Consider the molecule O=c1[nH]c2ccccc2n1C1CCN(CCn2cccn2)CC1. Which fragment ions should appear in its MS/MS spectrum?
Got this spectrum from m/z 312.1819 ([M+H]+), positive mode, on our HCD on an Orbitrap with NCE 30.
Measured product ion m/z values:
strong (>30%): 244.1445
medium (5-30%): 110.0963 187.0866 201.1022 312.1821
weak (<5%): 58.0650 173.0711
